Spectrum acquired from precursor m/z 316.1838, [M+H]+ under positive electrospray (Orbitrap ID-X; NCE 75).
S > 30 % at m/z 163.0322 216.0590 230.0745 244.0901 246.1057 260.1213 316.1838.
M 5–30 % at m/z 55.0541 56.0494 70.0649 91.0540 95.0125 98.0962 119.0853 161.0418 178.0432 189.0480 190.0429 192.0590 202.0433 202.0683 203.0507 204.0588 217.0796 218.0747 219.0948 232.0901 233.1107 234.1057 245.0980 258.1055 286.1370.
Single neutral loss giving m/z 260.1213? C4H8. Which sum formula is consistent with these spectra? C18H25N3S. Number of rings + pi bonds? 8. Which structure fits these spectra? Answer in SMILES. CCC1CCc2c(sc3ncnc(N4CCC(C)CC4)c23)C1.
